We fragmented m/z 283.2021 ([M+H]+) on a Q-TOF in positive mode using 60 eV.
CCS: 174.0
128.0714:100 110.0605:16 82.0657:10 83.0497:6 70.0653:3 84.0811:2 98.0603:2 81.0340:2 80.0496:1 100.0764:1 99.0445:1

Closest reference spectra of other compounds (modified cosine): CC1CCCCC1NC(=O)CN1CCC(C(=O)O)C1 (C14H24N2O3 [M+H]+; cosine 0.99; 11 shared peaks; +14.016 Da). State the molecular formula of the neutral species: C15H26N2O3. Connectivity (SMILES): CC1CCC(N(C)C(=O)CN2CCC(C(=O)O)C2)CC1. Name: 1-{[methyl(4-methylcyclohexyl)carbamoyl]methyl}pyrrolidine-3-carboxylic acid.
